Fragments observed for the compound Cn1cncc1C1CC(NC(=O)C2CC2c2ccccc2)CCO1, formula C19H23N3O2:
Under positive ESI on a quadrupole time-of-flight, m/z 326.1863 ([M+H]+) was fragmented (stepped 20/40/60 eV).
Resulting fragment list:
#ProductMz  I  assignment
83.0492  0.021  C5H7O+
83.0608  0.092  C4H7N2+
91.0554  0.022  C7H7+
95.0598  0.025  C5H7N2+
106.0656  0.026  C7H8N+
109.0764  0.149  C6H9N2+
111.0552  0.037  C5H7N2O+
115.0550  0.021  C9H7+
117.0703  0.044  C9H9+
127.0539  0.092  C10H7+
135.0917  0.148  C8H11N2+
145.0653  0.134  C10H9O+
165.1018  0.117  C9H13N2O+
326.1869  1.000  C19H24N3O2+
